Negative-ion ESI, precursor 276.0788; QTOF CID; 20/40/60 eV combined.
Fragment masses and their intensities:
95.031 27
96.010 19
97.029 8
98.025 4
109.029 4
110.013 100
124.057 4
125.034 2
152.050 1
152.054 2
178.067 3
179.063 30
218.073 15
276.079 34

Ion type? [M-H]-. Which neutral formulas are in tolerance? C13H12FN3O3 (-0.7 ppm), C13H15ClF3N (+5.6 ppm), C10H19ClF3NS (-6.5 ppm), C11H11F4N3O (+8.1 ppm); 30 CHNOPSFCl formulas within 10 ppm. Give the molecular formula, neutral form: C13H12FN3O3. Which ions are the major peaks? 110.013 C4H2N2O2-, 96.010 C4H2NO2-, 95.031 C6H4F-. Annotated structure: O=C(Cn1[nH]c(=O)ccc1=O)NCc1cccc(F)c1. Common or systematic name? 2-(3,6-dioxo-1,2,3,6-tetrahydropyridazin-1-yl)-N-[(3-fluorophenyl)methyl]acetamide.
